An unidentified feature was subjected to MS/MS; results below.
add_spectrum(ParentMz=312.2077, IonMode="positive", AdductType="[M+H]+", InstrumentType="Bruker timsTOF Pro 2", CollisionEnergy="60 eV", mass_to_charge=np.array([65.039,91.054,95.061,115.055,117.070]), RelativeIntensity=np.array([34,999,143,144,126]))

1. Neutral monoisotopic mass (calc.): 311.1998
2. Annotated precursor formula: C19H26N3O+
3. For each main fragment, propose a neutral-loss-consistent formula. 117.070 C9H9+; 115.055 C9H7+; 95.061 C5H7N2+; 91.054 C7H7+; 65.039 C5H5+
4. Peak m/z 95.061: C5H7N2+
5. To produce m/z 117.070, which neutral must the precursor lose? C10H17N3O
6. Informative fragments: 91.054 = benzyl/tropylium
7. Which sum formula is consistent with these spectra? C19H25N3O
8. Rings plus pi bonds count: 9
9. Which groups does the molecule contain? amide, benzene ring, pyrazole
10. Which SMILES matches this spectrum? Cn1cc(CCCNC(=O)C2(Cc3ccccc3)CCC2)cn1
